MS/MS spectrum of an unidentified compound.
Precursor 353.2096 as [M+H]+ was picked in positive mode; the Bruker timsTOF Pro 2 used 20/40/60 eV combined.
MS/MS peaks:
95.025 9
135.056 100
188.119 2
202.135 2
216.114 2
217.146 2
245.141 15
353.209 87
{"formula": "C19H24N6O", "smiles": "O=C(c1cnn(C2CC2)c1)N1CC(c2nc(C3CC3)n[nH]2)C(C2CC2)C1"}
